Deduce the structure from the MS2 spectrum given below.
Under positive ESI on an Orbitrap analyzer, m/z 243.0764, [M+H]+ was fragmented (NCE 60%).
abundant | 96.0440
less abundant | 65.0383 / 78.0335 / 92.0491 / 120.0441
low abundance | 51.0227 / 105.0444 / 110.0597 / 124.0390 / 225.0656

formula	C13H10N2O3
smiles	O=C(O)c1ccc(NC(=O)c2ccccn2)cc1
name	4-(pyridine-2-amido)benzoic acid
